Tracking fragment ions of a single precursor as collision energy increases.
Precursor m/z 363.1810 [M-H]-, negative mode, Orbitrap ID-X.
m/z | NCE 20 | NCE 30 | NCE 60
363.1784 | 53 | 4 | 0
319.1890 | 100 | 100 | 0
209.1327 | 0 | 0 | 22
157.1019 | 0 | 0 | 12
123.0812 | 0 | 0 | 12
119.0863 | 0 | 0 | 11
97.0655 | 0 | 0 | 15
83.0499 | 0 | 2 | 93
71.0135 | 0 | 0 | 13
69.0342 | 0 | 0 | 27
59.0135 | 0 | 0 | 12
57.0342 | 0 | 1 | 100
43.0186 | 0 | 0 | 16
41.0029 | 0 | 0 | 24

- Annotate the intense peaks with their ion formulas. 157.1019 C12H13-; 123.0812 C8H11O-; 119.0863 C9H11-; 97.0655 C6H9O-; 83.0499 C5H7O-; 71.0135 C3H3O2-; 69.0342 C4H5O-; 59.0135 C2H3O2-
- What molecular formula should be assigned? C20H28O6
- 2D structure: C=C1CCC2C(C)(CO)C(O)CCC2(C)C1C=CC(=CC(=O)O)C(=O)O
- What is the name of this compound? Andrographic acid
- Occurs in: Andrographis paniculata
